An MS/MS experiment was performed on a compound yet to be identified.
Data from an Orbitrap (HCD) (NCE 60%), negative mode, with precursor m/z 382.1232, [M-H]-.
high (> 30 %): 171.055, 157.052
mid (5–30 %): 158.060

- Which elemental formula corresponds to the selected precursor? C20H20N3O3S-
- Formula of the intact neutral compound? C20H21N3O3S
- SMILES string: O=c1ccc(-c2ccccc2)nn1CCNS(=O)(=O)CCc1ccccc1
